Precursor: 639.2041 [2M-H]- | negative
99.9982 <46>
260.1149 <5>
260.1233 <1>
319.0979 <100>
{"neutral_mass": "320.1055", "formula": "C13H16N6O2S", "fragments": "99.9982 C2H2N3S-", "smiles": "c1cnc(N2CCOCC2)c(CNC(=O)Nc2nncs2)c1", "name": "1-{[2-(morpholin-4-yl)pyridin-3-yl]methyl}-3-(1,3,4-thiadiazol-2-yl)urea", "instrument": "Bruker timsTOF Pro 2", "collision_energy": "20/40/60 eV combined", "ccs": "252.4"}
